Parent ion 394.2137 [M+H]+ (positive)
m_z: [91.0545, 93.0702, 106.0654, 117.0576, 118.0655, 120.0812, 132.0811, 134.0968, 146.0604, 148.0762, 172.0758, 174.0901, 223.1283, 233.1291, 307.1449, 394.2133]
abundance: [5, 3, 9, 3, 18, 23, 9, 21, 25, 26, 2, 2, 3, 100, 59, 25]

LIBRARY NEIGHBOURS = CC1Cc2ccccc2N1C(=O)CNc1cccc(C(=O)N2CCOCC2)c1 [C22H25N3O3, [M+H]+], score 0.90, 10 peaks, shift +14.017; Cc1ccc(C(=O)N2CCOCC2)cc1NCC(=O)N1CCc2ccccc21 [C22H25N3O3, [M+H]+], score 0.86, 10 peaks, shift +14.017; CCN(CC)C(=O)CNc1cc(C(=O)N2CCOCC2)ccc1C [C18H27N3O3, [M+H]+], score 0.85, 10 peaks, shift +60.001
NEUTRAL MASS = 393.2052
FORMULA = C23H27N3O3
SMILES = Cc1ccc(C(=O)N2CCOCC2)cc1NCC(=O)N1CCCc2ccccc21
INSTRUMENT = Bruker timsTOF Pro 2
COLLISION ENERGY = stepped 20/40/60 eV
CCS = 192.1
